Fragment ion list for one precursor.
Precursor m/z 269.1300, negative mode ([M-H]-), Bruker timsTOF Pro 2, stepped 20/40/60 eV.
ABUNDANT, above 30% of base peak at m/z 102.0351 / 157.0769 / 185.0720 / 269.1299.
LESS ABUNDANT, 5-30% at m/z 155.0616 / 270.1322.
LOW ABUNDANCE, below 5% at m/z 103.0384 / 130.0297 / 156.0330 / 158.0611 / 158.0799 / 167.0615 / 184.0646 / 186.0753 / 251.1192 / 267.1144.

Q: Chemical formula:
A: C16H18N2O2
Q: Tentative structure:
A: c1(C2(NC(=O)C(O)C3CCC3)CC2)cccc(C#N)c1
Q: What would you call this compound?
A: N-[1-(3-cyanophenyl)cyclopropyl]-2-cyclobutyl-2-hydroxyacetamide
